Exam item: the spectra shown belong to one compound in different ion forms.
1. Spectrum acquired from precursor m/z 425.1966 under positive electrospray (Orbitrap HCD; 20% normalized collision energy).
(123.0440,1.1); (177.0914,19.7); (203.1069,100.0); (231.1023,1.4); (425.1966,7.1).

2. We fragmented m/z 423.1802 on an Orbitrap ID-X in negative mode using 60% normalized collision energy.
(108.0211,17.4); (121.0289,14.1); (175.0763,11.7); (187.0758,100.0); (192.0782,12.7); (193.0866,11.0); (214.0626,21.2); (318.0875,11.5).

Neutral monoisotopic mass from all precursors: 424.1893 from 425.1966 as [M+H]+; 424.1875 from 423.1802 as [M-H]-.
1. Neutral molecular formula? C25H28O6
2. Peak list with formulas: from the [M-H]- precursor, 214.0626 C13H10O3-, 192.0782 C11H12O3-, 187.0758 C12H11O2-, 121.0289 C7H5O2-, 108.0211 C6H4O2-
3. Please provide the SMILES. COc1c(CC(=O)c2cc3c(cc2O)OC(C)(C)C(O)C3)ccc2c1C=CC(C)(C)O2
4. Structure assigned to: Dihydromunduletone
